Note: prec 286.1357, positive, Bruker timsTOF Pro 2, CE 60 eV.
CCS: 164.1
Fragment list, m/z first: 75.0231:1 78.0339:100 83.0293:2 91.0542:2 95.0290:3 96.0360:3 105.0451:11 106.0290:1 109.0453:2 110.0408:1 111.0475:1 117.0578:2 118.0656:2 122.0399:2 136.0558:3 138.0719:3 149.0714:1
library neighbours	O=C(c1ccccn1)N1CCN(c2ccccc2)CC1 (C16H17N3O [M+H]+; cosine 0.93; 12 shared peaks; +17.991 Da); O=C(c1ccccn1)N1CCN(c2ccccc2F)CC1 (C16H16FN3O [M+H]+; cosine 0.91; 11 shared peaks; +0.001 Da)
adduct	[M+H]+
formula	C16H16FN3O
fragments	105.0451 C6H5N2+; 95.0290 C6H4F+; 78.0339 C5H4N+
smiles	O=C(c1ccccn1)N1CCN(c2ccc(F)cc2)CC1
